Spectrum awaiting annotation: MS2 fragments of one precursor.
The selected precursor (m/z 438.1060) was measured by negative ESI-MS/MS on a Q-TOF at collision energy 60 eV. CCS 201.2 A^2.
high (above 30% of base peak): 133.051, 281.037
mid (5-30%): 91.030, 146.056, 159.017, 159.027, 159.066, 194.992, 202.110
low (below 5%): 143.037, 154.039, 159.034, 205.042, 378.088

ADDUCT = [M-H]-
NEUTRAL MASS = 439.1135
FRAGMENTS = 202.110 C10H12N5-; 159.017 C6H2F3N2-; 133.051 C6H5N4-; 91.030 C5H3N2-
FORMULA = C18H17ClF3N7O
GROUPS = amide; aniline nitrogen; pyridine; pyrimidine; trifluoromethyl; aryl chloride
SMILES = Cc1ccnc2nc(C(=O)N3CCCN(c4ncc(C(F)(F)F)cc4Cl)CC3)nn12
